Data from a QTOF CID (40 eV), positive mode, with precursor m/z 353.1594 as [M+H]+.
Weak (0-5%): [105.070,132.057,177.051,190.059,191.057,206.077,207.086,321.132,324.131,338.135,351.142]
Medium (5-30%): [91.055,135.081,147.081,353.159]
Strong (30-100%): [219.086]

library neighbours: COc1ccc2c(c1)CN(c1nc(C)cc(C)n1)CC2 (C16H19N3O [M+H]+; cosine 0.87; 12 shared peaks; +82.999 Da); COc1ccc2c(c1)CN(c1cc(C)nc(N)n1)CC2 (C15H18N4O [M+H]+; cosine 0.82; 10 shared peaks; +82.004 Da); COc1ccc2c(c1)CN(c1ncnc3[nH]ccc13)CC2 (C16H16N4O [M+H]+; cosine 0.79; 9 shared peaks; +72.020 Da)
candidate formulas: C17H19F3N4O (+2.9 ppm), C19H20N4O3 (-4.0 ppm), C16H23F3O5 (+6.7 ppm); 60 CHNOPSFCl formulas within 10 ppm
formula: C17H19F3N4O
diagnostic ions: 91.055 = benzyl/tropylium
smiles: COc1ccc2c(c1)CN(c1nc(N(C)C)cc(C(F)(F)F)n1)CC2
